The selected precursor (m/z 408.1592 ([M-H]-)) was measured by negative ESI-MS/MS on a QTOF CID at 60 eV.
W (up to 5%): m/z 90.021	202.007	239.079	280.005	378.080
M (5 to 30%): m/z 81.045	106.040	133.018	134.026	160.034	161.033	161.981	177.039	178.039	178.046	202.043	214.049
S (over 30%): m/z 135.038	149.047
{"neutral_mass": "409.1663", "precursor_ion": "C20H19FN7O2-", "fragments": "202.043 C10H5FN3O-; 149.047 C6H5N4O-; 135.038 C7H4FN2-; 81.045 C4H5N2-", "formula": "C20H20FN7O2", "rdbe": "14", "groups": "amide, benzene ring, imidazole, pyrazole, aryl fluoride", "smiles": "n1c(C2CCCCCN2C(=O)c2cc(F)cc3[nH]cnc23)noc1-c1cnn(C)c1"}
